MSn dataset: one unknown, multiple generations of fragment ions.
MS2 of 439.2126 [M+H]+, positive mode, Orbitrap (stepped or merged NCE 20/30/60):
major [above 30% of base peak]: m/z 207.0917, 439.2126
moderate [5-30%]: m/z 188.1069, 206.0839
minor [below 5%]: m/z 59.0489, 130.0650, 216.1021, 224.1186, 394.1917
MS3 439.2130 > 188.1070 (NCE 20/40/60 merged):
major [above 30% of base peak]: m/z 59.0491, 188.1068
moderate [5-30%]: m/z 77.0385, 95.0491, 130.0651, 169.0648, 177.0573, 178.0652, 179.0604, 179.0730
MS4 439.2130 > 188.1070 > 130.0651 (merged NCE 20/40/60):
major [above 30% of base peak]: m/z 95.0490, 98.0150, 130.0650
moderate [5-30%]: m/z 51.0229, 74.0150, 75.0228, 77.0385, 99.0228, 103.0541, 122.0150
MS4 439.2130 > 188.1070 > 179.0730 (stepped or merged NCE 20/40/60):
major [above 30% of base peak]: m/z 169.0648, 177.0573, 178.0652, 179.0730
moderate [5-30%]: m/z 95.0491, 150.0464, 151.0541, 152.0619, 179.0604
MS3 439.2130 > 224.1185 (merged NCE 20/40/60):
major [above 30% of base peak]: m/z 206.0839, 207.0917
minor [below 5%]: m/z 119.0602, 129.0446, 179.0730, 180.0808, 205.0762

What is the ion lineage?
C27H27N4O2+ -(C15H13N3O)-> C12H14NO+ -(C3H6O)-> C9H8N+
C27H27N4O2+ -(C13H13NO2)-> C14H14N3+
1. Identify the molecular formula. C27H26N4O2
2. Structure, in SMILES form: COCCn1cc(CC(=O)NC(c2ccccc2)c2nc3ccccc3[nH]2)c2ccccc21
